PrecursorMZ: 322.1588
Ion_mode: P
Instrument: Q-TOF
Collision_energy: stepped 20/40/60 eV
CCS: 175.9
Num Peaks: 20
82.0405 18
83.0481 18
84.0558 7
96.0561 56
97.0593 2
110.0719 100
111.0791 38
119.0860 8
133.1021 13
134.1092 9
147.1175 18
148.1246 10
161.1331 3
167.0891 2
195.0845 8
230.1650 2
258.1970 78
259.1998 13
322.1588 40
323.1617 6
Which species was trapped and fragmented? [M+H]+
Give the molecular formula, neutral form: C16H23N3O2S
Putative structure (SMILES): CCn1ncnc1CS(=O)(=O)c1c(C)c(C)c(C)c(C)c1C
